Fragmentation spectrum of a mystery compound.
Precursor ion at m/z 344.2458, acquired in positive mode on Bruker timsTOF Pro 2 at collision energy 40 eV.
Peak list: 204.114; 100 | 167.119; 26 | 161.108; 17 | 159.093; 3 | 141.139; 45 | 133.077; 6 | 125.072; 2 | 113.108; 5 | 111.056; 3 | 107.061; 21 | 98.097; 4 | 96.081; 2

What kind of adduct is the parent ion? [M+H]+. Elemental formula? C19H29N5O. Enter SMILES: CN1C2CCC1CN(C(=O)NC1CCN(c3ccccn3)CC1)CC2.
